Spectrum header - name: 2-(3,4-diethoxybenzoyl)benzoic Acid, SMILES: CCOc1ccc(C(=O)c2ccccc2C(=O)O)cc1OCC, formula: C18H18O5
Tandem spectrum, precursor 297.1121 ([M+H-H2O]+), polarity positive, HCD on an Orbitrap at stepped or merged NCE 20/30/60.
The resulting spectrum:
high (30-100%): 297.1123, 269.0810, 241.0497, 157.0647
mid (5-30%): 213.0549, 185.0598, 167.0492, 129.0697
